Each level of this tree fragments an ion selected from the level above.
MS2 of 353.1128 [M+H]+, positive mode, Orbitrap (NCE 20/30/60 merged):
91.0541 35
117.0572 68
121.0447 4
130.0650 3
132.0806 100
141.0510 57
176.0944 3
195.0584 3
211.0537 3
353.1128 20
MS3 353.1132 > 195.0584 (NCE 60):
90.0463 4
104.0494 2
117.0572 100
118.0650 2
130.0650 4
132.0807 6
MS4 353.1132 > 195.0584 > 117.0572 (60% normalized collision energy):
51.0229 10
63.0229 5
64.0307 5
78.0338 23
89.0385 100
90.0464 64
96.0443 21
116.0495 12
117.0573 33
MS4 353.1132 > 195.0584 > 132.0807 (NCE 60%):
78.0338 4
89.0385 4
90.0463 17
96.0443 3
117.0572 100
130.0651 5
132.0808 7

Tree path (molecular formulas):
C17H19F2N2O2S+ -(C8H8F2O)-> C9H11N2OS+ -(CH4NOS)-> C8H7N+
C17H19F2N2O2S+ -(C8H8F2O)-> C9H11N2OS+ -(HNOS)-> C9H10N+
Question: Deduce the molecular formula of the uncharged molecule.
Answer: C17H18F2N2O2S
Question: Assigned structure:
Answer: O=S(=O)(Cc1ccc(C(F)F)cc1)NCC1(c2ccccn2)CC1
Question: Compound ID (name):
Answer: 1-[4-(difluoromethyl)phenyl]-N-{[1-(pyridin-2-yl)cyclopropyl]methyl}methanesulfonamide
